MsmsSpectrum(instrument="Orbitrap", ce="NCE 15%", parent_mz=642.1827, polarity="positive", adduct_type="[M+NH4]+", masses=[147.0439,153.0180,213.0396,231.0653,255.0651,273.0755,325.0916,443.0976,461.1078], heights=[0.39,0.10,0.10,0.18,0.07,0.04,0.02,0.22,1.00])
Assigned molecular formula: C31H28O14
Product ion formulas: 461.1078 C22H21O11+, 443.0976 C22H19O10+, 147.0439 C9H7O2+
Any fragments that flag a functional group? 147.0439 = coumaroyl acylium
Functional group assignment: ester; phenol; alcohol; glycoside; benzene ring
Deduced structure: OC1C(O)C(COC(=O)C=Cc2ccc(O)cc2)OC(OC(=O)c2cc(O)c(O)c(O)c2)C1OC(=O)C=Cc1ccc(O)cc1
